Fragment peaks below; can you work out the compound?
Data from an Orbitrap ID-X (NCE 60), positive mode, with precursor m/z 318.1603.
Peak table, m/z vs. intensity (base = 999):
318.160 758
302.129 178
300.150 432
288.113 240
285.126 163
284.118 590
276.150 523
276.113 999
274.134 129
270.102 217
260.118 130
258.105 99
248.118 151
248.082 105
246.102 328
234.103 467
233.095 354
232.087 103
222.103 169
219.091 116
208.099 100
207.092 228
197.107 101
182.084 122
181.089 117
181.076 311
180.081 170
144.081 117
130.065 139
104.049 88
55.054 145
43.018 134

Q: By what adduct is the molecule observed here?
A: [M+H]+
Q: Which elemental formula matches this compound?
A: C20H19N3O
Q: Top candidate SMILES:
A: c1(-c2cccnc2)c2c(nn1-c1ccccc1)CC(C)(C)CC2=O
Q: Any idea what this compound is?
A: 6,6-dimethyl-2-phenyl-3-(3-pyridinyl)-2,5,6,7-tetrahydro-4H-indazol-4-one
